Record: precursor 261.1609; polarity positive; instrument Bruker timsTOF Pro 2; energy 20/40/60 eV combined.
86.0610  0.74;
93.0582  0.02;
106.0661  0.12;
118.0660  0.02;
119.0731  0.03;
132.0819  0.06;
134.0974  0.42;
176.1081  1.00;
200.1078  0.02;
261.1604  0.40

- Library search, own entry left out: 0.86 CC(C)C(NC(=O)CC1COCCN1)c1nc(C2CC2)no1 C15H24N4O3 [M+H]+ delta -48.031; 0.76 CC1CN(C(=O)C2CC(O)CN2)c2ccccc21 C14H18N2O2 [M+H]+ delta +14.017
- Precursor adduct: [M+H]+
- Predicted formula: C15H20N2O2
- Any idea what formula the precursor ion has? C15H21N2O2+
- Which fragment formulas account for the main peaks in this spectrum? 176.1081 C11H14NO+; 134.0974 C9H12N+; 86.0610 C4H8NO+
- Does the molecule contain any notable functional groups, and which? amide; secondary amine; benzene ring; morpholine
- What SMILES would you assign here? CC1Cc2ccccc2N1C(=O)CC1COCCN1
